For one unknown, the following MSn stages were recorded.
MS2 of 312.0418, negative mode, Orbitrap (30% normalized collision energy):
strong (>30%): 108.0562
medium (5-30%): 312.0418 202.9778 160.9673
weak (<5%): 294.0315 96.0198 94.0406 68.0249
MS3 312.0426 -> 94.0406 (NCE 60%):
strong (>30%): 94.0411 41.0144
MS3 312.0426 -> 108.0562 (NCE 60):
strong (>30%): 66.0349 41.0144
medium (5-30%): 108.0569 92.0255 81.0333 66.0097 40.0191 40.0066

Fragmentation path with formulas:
C12H12Cl2N5O- -(C8H8Cl2N2O)-> C4H4N3-
C12H12Cl2N5O- -(C7H6Cl2N2O)-> C5H6N3-
Note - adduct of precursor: [M-H]-. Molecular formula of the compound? C12H13Cl2N5O. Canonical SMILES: [nH]1ncnc1C1CCC(CNc2ncc(Cl)cc2Cl)O1.
